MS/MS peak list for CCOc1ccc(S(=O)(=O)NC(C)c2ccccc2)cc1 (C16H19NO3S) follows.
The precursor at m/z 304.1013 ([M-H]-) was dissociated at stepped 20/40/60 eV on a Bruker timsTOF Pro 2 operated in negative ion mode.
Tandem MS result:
92.026	25
108.022	28
118.069	6
155.988	6
182.030	7
185.028	30
196.076	4
260.034	5
260.039	10
304.104	100
